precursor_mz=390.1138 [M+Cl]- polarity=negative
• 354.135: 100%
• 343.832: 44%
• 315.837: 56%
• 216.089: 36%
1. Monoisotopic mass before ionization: 355.1445
2. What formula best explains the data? C18H18FN5O2
3. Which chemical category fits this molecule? Macrolactams
4. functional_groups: lactam; benzene ring; pyrazole; pyrimidine; aryl fluoride
5. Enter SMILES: CC1CNC(=O)c2cnn3ccc(nc23)NC(C)c2cc(F)ccc2O1
6. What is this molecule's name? Repotrectinib
7. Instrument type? Orbitrap ID-X, MSn scans merged into one pseudo-MS2
8. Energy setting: merged NCE 15/20/40/60
